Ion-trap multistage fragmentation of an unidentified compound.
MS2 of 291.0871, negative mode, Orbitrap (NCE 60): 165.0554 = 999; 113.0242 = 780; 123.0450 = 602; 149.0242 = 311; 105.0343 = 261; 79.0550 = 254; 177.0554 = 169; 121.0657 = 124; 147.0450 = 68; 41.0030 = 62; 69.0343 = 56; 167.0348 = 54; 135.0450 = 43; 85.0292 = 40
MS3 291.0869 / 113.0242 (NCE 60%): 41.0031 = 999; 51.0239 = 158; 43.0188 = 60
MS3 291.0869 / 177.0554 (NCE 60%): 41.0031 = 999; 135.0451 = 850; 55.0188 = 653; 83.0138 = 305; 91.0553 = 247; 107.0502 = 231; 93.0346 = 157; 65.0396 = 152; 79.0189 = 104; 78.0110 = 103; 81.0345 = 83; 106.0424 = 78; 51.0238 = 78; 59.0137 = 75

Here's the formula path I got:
C15H15O6-, minus C10H10O3 gives C5H5O3-
C15H15O6-, minus C5H6O3 gives C10H9O3-
Q: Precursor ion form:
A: [M-H]-
Q: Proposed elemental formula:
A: C15H16O6
Q: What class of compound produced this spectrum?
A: Organic oxygen compounds > Organooxygen compounds > Carbonyl compounds
Q: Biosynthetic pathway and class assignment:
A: Polyketides > Phloroglucinols > Dimeric phloroglucinols
Q: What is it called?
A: Peniphenone D
Q: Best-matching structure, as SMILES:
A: c1(O)c(C(C)=O)cc(C)c(O)c1CC1=C(O)C(C)OC1=O
Q: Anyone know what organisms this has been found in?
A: Penicillium dipodomyicola
